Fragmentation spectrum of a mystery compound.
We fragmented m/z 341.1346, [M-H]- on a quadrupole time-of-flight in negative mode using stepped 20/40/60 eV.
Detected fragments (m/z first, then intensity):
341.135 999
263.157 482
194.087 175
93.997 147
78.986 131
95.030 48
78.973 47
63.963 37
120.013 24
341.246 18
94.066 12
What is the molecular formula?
C16H23FN2O3S
Q: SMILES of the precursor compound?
C1CCC(C(NC(=O)C(C)NS(C)(=O)=O)c2cccc(F)c2)C1
